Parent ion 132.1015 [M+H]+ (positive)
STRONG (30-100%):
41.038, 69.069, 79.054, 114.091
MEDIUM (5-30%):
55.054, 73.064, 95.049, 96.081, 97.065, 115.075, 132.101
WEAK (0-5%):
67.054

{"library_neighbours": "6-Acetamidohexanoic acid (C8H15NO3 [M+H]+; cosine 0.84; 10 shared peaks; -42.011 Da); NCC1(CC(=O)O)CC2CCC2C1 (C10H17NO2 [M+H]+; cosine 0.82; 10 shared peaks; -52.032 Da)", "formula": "C6H13NO2", "class": "Fatty Acyls / Fatty acids and conjugates", "smiles": "C(CCCCN)C(=O)O", "name": "6-aminohexanoic acid", "instrument": "Orbitrap ID-X, MSn scans merged into one pseudo-MS2", "collision_energy": "NCE 20/30/40/60 merged"}
